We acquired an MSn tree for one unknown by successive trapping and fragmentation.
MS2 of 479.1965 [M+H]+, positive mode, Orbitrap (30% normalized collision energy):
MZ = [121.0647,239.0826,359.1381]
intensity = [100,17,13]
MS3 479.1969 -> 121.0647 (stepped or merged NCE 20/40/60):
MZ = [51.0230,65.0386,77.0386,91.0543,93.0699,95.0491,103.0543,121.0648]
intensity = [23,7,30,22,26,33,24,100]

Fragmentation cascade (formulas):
C30H27N2O4+ -(C22H18N2O3)-> C8H9O+
FORMULA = C30H26N2O4
CLASS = Anthraquinones
SMILES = O=C1c2ccccc2C(=O)c2c(NCCc3ccc(O)cc3)ccc(NCCc3ccc(O)cc3)c21
